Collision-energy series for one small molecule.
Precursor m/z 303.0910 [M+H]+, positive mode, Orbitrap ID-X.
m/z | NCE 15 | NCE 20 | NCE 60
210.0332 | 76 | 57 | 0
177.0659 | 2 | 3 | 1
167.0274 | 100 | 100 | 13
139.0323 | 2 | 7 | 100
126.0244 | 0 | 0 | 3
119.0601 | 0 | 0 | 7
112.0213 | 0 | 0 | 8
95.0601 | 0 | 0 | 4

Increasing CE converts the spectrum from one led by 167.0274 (C7H7N2OS+) to one led by 139.0323 (C6H7N2S+).
1. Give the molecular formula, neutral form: C14H14N4O2S
2. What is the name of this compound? N-{[(6-methyl-3-pyridazinyl)sulfanyl]acetyl}-N'-phenylurea
3. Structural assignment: Cc1ccc(SCC(=O)NC(=O)Nc2ccccc2)nn1
